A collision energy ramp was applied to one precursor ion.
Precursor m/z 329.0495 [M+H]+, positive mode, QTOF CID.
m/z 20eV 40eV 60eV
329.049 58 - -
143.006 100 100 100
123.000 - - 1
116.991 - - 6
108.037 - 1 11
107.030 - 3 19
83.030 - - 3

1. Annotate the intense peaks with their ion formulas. 143.006 C7H5ClF+, 108.037 C7H5F+, 107.030 C7H4F+
2. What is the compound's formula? C17H10ClFN2O2
3. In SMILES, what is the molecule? O=c1c2oc3ccccc3c2ncn1Cc1ccc(F)cc1Cl
